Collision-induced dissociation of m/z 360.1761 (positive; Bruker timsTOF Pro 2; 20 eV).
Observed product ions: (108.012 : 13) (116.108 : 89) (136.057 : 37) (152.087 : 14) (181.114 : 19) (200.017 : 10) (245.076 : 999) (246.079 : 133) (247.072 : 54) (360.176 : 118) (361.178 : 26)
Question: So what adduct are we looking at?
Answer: [M+H]+
Question: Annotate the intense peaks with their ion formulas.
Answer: 245.076 C10H14FN2O2S+; 136.057 C8H7FN+; 116.108 C6H14NO+
Question: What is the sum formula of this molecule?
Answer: C16H26FN3O3S
Question: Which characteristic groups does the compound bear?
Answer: tertiary amine, sulfonamide, benzene ring, morpholine, aryl fluoride
Question: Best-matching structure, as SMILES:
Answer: CC1CN(S(=O)(=O)NCC(c2cccc(F)c2)N(C)C)CC(C)O1
Question: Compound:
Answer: N-[2-(dimethylamino)-2-(3-fluorophenyl)ethyl]-2,6-dimethylmorpholine-4-sulfonamide
